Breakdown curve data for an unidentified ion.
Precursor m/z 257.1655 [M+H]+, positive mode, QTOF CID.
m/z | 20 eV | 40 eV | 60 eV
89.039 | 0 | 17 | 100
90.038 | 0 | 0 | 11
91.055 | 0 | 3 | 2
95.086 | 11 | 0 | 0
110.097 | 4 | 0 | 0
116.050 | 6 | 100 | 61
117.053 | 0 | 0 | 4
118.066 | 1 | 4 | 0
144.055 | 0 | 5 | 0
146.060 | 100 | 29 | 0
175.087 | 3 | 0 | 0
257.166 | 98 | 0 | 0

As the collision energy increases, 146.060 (C9H8NO+) gives way to 89.039 (C7H5+) as the dominant ion.
What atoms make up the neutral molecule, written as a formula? C16H20N2O
2D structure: C1CCC(C2CC2)N1Cc1ccc(C#N)cc1OC
Which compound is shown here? 4-[(2-cyclopropylpyrrolidin-1-yl)methyl]-3-methoxybenzonitrile
